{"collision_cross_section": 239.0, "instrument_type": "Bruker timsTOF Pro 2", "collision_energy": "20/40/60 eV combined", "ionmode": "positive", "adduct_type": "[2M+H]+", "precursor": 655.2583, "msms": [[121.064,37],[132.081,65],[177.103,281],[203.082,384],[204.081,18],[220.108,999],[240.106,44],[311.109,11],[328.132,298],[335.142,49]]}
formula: C14H21N3O4S
smiles: CC(Nc1ccc(CS(=O)(=O)C(C)C)cc1)C(=O)NC(N)=O
